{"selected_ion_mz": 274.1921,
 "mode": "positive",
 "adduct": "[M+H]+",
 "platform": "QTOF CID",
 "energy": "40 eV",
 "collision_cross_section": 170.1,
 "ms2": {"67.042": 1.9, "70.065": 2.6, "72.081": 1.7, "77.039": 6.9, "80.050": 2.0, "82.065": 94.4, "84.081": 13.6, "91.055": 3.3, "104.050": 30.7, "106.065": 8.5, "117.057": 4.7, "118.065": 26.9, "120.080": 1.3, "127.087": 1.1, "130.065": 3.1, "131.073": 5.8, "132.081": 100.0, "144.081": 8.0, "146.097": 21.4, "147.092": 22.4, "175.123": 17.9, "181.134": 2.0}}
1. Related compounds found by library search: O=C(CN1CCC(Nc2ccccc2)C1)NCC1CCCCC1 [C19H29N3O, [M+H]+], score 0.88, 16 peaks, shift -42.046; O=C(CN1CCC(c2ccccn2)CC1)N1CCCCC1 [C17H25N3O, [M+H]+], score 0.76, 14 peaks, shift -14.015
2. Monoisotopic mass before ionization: 273.1841
3. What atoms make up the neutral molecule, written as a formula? C16H23N3O
4. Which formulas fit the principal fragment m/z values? 175.123 C11H15N2+; 147.092 C9H11N2+; 146.097 C10H12N+; 132.081 C9H10N+; 118.065 C8H8N+; 104.050 C7H6N+; 84.081 C5H10N+; 82.065 C5H8N+
5. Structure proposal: O=C(CN1CCC(Nc2ccccc2)C1)NCC1CC1
